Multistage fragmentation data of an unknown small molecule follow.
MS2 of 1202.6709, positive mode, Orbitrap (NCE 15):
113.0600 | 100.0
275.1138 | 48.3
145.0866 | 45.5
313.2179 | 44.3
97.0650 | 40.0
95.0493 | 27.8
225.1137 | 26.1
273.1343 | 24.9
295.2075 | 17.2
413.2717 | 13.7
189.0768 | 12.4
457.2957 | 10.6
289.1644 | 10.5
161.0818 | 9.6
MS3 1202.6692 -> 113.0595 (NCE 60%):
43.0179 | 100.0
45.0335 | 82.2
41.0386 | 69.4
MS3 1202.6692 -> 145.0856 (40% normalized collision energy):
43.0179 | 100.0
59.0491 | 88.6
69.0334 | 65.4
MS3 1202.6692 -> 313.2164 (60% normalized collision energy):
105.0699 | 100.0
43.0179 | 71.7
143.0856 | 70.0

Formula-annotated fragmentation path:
C60H100NO23+ -(C54H91NO21)-> C6H9O2+
C60H100NO23+ -(C39H71NO21)-> C21H29O2+
Adduct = [M+NH4]+
Formula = C60H96O23
Smiles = CC=C(C)C(=O)OC1CC2C(CC=C3CC(OC4CC(OC)C(OC5CC(OC)C(OC6OC(C)C(OC7CC(OC)C(OC8OC(CO)C(O)C(O)C8O)C(C)O7)C(OC)C6O)C(C)O5)C(C)O4)CCC32C)C2(O)CCC(C(C)=O)C12C
Name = Hoodigoside G
